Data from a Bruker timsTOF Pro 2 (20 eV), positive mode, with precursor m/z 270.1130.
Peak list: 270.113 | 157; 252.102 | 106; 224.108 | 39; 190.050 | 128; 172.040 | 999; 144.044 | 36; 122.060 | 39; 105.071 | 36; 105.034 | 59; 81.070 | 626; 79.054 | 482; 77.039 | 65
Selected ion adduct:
[M+H]+
Calc. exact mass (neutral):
269.1052
Determine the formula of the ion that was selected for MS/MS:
C16H16NO3+
Peak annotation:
252.102 C16H14NO2+; 190.050 C10H8NO3+; 172.040 C10H6NO2+; 81.070 C6H9+; 79.054 C6H7+
Interpret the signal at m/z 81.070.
C6H9+
Neutral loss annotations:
H2O (water) to 252.102
Motif-indicating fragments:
77.039 = phenyl
Formula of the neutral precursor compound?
C16H15NO3
IHD?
10
Functional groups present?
ester; benzene ring
Suggested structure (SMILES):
O=C(OC1(C2CC2)CC1)c1coc(-c2ccccc2)n1
